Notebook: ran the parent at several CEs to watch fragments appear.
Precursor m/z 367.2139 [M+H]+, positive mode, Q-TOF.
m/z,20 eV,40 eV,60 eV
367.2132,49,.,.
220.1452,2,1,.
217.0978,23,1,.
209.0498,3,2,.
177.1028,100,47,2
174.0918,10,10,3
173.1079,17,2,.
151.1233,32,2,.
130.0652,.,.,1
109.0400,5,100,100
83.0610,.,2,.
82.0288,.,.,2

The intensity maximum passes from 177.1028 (C10H13N2O+) at low energy to 109.0400 (C5H5N2O+) at high energy.
{"formula": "C21H26N4O2", "smiles": "Cc1c(C(=O)NCCN2CCc3ccccc3C2=O)cnn1C1CCCC1"}
